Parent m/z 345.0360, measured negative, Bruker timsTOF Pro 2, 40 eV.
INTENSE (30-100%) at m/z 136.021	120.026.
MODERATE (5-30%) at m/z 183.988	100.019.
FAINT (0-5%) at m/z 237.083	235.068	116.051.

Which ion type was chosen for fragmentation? [M-H]-. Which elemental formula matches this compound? C16H11FN2O4S. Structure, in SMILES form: N#Cc1ccc(S(=O)(=O)N2c3ccccc3CC2C(=O)O)cc1F. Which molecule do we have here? 1-(4-cyano-3-fluorobenzenesulfonyl)-2,3-dihydro-1H-indole-2-carboxylic acid.
